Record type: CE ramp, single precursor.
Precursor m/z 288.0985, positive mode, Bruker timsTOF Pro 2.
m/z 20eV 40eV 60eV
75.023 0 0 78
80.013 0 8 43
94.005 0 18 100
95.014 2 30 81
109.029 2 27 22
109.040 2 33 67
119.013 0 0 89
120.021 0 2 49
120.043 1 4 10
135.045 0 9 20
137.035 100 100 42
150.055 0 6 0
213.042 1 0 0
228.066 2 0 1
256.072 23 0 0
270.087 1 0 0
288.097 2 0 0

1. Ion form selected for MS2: [M+H]+
2. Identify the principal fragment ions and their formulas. 256.072 C13H10N3O3+, 137.035 C6H5N2O2+, 135.045 C8H7O2+, 120.043 C7H6NO+, 120.021 C5H2N3O+, 119.013 C7H3O2+, 109.040 C5H5N2O+, 80.013 C4H2NO+
3. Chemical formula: C14H13N3O4
4. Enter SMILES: COC(=O)c1cccc(NC(=O)c2ccc(=O)n(C)n2)c1
